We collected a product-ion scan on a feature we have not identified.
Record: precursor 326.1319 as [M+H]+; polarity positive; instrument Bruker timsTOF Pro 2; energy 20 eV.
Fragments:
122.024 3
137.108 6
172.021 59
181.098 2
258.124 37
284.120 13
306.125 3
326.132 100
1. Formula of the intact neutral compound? C15H17F2N3O3
2. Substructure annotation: amide; pyridine; pyrrolidine
3. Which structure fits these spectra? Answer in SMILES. CC(=O)N1CC2CN(C(=O)c3ccc(OC(F)F)nc3)CC2C1
